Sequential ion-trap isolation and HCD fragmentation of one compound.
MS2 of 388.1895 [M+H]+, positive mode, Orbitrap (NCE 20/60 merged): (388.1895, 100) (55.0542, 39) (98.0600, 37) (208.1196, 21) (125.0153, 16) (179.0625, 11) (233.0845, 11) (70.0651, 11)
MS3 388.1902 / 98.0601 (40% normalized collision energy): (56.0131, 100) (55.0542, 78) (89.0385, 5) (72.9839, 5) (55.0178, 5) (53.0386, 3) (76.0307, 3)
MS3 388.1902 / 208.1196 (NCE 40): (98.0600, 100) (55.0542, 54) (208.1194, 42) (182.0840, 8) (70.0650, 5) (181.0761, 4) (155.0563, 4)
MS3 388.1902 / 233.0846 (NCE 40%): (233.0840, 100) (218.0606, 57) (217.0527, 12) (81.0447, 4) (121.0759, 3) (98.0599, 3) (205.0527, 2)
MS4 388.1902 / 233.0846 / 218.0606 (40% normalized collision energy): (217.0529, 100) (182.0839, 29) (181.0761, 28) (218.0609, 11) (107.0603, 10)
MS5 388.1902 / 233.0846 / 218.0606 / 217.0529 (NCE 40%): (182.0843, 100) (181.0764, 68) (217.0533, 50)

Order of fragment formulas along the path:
C20H27ClN5O+, minus C15H19ClN4 gives C5H8NO+
C20H27ClN5O+, minus C11H13Cl gives C9H14N5O+
{"formula": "C20H26ClN5O", "smiles": "Cn1c(C(=O)N2CCCC2)nnc1N1CCC(C)(c2cccc(Cl)c2)CC1"}
